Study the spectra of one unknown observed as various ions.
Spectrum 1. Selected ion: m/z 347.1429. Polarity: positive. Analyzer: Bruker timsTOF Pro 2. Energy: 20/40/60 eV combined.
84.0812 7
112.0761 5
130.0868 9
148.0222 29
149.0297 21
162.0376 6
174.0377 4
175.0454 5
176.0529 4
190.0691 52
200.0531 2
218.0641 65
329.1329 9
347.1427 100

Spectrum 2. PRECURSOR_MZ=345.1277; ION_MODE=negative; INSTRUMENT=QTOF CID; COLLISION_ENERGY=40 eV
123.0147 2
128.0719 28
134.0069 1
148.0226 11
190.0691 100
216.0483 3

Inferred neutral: 346.1356 from 347.1429 as [M+H]+; 346.1350 from 345.1277 as [M-H]-
{"formula": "C18H22N2O3S", "fragments": "from the [M+H]+ precursor, 218.0641 C12H12NOS+; 190.0691 C11H12NS+; 149.0297 C8H7NS+; 148.0222 C8H6NS+; 130.0868 C6H12NO2+", "smiles": "CC1(C(=O)O)CCN(C(=O)CCCCc2nc3ccccc3s2)C1"}
